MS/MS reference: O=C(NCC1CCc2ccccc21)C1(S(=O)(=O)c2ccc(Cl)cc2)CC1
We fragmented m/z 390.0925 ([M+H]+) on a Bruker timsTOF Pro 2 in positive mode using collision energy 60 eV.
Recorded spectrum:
91.0548 <100%> "C7H7+"
111.0000 <52%> "C6H4Cl+"
115.0546 <21%> "C9H7+"
116.0624 <37%> "C9H8+"
128.0627 <3%> "C10H8+"
129.0704 <16%> "C10H9+"
131.0859 <54%> "C10H11+"
138.9957 <61%>
